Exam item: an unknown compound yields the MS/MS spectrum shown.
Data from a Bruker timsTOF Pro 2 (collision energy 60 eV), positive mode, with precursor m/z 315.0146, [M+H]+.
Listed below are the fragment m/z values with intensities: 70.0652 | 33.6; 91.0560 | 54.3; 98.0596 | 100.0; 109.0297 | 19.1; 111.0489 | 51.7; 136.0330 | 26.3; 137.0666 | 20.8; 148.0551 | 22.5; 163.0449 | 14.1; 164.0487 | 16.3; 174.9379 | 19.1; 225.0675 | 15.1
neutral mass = 314.0066
diagnostic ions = 70.0652 = pyrrolinium (proline/pyrrolidine immonium)
formula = C12H12BrFN2O2
groups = amide, lactam, benzene ring, aryl fluoride, aryl bromide
smiles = CN1CC(C(=O)Nc2ccc(F)c(Br)c2)CC1=O
